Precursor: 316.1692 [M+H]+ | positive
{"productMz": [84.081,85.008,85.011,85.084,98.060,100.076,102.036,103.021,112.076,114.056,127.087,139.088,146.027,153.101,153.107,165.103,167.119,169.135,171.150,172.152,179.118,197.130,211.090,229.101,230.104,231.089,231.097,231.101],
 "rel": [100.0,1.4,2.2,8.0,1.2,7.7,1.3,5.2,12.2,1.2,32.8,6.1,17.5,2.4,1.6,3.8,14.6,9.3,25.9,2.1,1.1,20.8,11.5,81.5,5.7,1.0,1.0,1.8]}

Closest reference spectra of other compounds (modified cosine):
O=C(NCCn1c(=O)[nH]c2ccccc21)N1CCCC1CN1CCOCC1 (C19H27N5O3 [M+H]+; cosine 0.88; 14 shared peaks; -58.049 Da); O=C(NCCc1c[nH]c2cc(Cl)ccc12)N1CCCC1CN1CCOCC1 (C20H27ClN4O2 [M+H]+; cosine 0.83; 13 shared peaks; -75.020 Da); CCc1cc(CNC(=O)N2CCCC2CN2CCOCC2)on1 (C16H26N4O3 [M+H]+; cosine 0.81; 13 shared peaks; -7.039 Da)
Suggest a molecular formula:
C14H25N3O3S
Deduced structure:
S1(=O)CCC(NC(=O)N2CCCC2CN2CCOCC2)C1
Which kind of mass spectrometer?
Bruker timsTOF Pro 2
Collision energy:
40 eV
Collision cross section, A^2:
173.5
